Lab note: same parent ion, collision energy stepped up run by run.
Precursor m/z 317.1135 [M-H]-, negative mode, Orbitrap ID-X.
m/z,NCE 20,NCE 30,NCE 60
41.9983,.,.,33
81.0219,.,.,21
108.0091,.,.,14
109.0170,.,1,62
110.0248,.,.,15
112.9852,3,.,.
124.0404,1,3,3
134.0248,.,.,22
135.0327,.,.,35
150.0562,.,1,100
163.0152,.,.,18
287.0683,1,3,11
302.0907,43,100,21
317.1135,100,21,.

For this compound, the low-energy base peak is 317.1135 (C16H17N2O5-) and the high-energy base peak is 150.0562 (C8H8NO2-).
{"formula": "C16H18N2O5", "smiles": "COc1ccc(CNC(=O)c2cc(=O)c(OC)c[nH]2)cc1OC"}
